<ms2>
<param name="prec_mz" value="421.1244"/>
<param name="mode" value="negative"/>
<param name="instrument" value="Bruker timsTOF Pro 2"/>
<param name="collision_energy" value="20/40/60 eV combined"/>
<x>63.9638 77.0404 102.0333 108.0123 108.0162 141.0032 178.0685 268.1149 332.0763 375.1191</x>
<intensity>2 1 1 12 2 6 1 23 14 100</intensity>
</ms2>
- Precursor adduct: [M+HCOO]-
- Ion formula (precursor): C20H22FN2O5S-
- Write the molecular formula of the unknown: C19H21FN2O3S
- Contained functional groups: amide, sulfonamide, benzene ring, aryl fluoride
- Structure, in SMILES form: CN(C)S(=O)(=O)c1ccccc1CNC(=O)C1CC1c1ccc(F)cc1
